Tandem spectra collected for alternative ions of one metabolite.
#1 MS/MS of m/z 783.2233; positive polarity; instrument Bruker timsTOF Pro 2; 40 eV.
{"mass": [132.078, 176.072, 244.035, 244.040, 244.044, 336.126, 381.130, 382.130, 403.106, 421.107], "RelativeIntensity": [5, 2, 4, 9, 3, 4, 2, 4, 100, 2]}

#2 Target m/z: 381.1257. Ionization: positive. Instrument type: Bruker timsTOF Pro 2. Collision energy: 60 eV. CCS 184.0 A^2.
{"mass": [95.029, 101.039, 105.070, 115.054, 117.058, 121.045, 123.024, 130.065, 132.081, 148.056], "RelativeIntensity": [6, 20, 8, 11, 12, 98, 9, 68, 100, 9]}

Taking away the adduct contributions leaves 380.1170 from 783.2233 as [2M+Na]+, 380.1184 from 381.1257 as [M+H]+.
Empirical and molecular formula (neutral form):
C21H17FN2O4
Write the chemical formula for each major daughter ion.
from the [M+H]+ precursor, 132.081 C9H10N+; 130.065 C9H8N+; 117.058 C8H7N+; 115.054 C9H7+; 101.039 C8H5+
What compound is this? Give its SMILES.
C1(C(=O)O)Cc2ccccc2CN1C(=O)Cc1coc(-c2ccc(F)cc2)n1
So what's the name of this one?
2-{2-[2-(4-fluorophenyl)-1,3-oxazol-4-yl]acetyl}-1,2,3,4-tetrahydroisoquinoline-3-carboxylic acid
